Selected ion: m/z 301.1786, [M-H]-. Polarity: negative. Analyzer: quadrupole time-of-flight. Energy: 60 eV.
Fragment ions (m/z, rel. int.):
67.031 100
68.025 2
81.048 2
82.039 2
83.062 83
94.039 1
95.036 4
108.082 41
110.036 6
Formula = C15H22N6O
Smiles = CC(C)n1ncnc1CNC(=O)c1ccnn1C1CCCC1
